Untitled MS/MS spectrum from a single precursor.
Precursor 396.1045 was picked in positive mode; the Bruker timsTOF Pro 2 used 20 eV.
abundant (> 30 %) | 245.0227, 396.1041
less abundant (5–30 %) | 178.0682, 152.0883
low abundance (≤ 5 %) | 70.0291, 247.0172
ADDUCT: [M+H]+
FORMULA: C17H16ClF2N5O2
SMILES: CC1(C(F)F)CN(C(=O)Nc2ccn(-c3ccc(Cl)cc3C#N)n2)CCO1
